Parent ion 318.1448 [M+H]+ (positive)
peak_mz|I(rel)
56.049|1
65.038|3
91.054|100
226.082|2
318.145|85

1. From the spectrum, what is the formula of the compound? C16H19N3O4
2. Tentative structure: O=C(O)CN1C(=O)NC2(CCN(Cc3ccccc3)CC2)C1=O
3. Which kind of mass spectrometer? Orbitrap ID-X
4. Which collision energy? merged NCE 15/20/45/60
